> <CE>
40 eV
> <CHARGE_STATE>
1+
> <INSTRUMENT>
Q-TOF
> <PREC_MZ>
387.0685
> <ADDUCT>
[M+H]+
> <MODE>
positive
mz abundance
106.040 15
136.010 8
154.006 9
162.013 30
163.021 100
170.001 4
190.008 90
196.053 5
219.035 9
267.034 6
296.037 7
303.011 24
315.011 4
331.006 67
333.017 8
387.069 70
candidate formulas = C18H15ClN4O2S (+2.1 ppm), C14H14F4O8 (-3.3 ppm), C19H10N6O2S (+6.8 ppm); 213 CHNOPSFCl formulas within 10 ppm
formula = C18H15ClN4O2S
smiles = CCC1CN(C(=O)c2cnc(-c3ncccn3)s2)c2cccc(Cl)c2O1
name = 8-chloro-2-ethyl-4-[2-(pyrimidin-2-yl)-1,3-thiazole-5-carbonyl]-3,4-dihydro-2H-1,4-benzoxazine
